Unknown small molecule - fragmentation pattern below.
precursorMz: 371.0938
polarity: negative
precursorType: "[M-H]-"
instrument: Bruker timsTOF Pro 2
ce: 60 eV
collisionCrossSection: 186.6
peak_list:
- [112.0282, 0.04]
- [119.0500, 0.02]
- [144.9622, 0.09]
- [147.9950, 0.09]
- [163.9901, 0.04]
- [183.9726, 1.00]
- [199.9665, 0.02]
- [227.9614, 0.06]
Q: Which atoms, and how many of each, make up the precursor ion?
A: C17H21Cl2N2O3-
Q: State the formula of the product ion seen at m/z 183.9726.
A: C8H4Cl2N-
Q: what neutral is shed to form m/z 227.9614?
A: C8H17NO
Q: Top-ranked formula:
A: C17H22Cl2N2O3
Q: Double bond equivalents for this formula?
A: 7
Q: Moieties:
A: amide; methoxy; benzene ring; aryl chloride
Q: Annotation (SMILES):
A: COC1CCC(N(C)C(=O)CNC(=O)c2ccc(Cl)c(Cl)c2)CC1
